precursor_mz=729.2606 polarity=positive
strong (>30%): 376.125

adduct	[2M+Na]+
formula	C17H18F3N3O2
rdbe	9
instrument	Bruker timsTOF Pro 2
collision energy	40 eV
ccs	249.3
